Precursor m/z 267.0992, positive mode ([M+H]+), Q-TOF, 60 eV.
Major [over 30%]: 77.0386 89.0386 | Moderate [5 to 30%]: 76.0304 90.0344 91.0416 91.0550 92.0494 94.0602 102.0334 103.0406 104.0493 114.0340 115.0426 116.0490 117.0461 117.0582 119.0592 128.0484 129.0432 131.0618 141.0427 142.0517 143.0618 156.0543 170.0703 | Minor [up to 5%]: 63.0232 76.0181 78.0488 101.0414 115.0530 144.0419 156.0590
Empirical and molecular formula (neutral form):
C13H10N6O
Structure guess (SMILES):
N#CCCn1nnc2c(cnn2-c2ccccc2)c1=O
